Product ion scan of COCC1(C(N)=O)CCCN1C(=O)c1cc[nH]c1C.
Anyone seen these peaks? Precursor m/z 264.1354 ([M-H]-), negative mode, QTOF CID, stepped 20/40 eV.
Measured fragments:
80.0515[0.08] <C5H6N->
157.0973[1.00] <C7H13N2O2->
183.0784[0.14] <C8H11N2O3->
264.1361[0.37] <C13H18N3O3->
